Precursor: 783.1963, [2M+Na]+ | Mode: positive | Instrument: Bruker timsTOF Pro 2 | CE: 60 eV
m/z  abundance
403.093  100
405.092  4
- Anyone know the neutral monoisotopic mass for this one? 380.1042
- Determine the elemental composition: C17H20N2O6S
